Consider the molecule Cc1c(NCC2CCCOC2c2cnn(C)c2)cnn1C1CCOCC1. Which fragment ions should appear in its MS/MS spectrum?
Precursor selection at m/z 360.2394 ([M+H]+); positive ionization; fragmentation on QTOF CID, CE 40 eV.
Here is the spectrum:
(135.092 | 999) C8H11N2+
(179.117 | 474) C10H15N2O+
(161.107 | 179) C10H13N2+
(95.060 | 119) C5H7N2+
(108.081 | 108)
(110.071 | 80) C5H8N3+
(83.061 | 63) C4H7N2+
(194.129 | 39) C10H16N3O+
(94.063 | 37) C6H8N+
(167.117 | 32) C9H15N2O+
(133.076 | 31) C8H9N2+
(120.081 | 30) C8H10N+
(121.077 | 28) C7H9N2+
(79.054 | 25) C6H7+
(109.076 | 24) C6H9N2+
(123.090 | 20)
Collision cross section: 195.1
